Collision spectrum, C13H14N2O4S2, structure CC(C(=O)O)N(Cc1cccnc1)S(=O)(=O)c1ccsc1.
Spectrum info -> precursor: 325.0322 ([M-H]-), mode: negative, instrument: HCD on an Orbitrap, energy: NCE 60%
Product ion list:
(56.980,29)
(64.970,216)
(82.996,1000)
(146.957,142)
(183.011,23)
